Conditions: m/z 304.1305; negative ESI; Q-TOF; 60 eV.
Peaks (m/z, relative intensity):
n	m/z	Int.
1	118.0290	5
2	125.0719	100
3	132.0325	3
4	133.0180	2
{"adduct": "[M-H]-", "formula": "C15H19N3O4", "smiles": "CCCCC(=O)Nc1nonc1-c1ccc(OC)c(OC)c1", "name": "N-[4-(3,4-dimethoxyphenyl)-1,2,5-oxadiazol-3-yl]pentanamide"}
